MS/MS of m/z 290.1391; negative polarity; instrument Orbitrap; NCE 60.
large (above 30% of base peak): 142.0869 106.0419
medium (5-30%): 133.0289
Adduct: [M-H]-
Neutral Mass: 291.1471
Formula: C16H21NO4
Fragments: 142.0869 C7H12NO2-, 133.0289 C8H5O2-, 106.0419 C7H6O-
Smiles: COc1ccccc1CC(=O)N1CCC(CC(=O)O)CC1
